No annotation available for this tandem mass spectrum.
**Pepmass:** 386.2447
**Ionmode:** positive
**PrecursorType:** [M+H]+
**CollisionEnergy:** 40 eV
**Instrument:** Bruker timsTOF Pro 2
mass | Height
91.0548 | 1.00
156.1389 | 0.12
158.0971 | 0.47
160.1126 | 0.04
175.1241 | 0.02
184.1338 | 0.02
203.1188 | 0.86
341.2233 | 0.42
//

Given [M+H]+, one obtains M = 386.2447 - 1.0073 = 385.2374 Da.
For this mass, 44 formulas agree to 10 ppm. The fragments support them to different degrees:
C15H31N9OS +0.5 ppm, 100%
C22H31N3O3 +2.3 ppm, 100%
C16H32N7O2P +5.0 ppm, 100%
Tie-break: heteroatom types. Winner C22H31N3O3 (+2.3 ppm, RDBE 9); runner-up C15H31N9OS needs more element kinds.
Peak-by-peak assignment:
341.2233 C21H29N2O2+, loss of formamide (or NH3 + CO) (CH3NO)
203.1188 C12H15N2O+, loss of C10H17NO2
160.1126 C11H14N+, loss of C11H18N2O3
158.0971 C11H12N+, loss of C11H20N2O3
156.1389 C9H18NO+, loss of C13H14N2O2
91.0548 C7H7+, loss of C15H25N3O3; benzyl/tropylium
Observed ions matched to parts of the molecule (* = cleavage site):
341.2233 *C1CCC(C(=O)N2CCC3(CCCCO3)CC2)N1Cc1ccccc1
203.1188 *C1CCC(C(N)=O)N1Cc1ccccc1
160.1126 *C1CCC(*)N1Cc1ccccc1
158.0971 *C1CCC(*)N1Cc1ccccc1
On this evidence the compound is rac-(2R,5S)-1-benzyl-5-{1-oxa-9-azaspiro[5.5]undecane-9-carbonyl}pyrrolidine-2-carboxamide (C22H31N3O3), SMILES NC(=O)C1CCC(C(=O)N2CCC3(CCCCO3)CC2)N1Cc1ccccc1.
